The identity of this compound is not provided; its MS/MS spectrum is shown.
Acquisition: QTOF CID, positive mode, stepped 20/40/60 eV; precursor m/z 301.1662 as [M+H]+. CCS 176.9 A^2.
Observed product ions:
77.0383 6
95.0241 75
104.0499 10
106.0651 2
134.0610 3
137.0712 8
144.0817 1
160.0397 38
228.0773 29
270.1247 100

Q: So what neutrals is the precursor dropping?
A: CH5N (methylamine) to 270.1247
Q: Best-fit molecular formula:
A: C16H20N4O2
Q: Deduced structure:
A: CCCn1nccc1C(=O)Nc1ccc(C)cc1C(=O)NC
